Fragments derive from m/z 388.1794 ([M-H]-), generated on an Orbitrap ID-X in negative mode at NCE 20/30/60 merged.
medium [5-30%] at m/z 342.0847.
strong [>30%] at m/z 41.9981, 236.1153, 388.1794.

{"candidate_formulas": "C19H24FN5O3 (+0.9 ppm), C18H31NO6S (-1.4 ppm), C11H28FN7O5S (+2.6 ppm), C22H23N5O2 (+3.9 ppm), C14H33ClFN5S2 (+4.3 ppm); 37 CHNOPSFCl formulas within 5 ppm", "formula": "C19H24FN5O3", "smiles": "Cn1ccc(N2CCCC(NC(=O)NC(CO)Cc3ccc(F)cc3)C2=O)n1"}
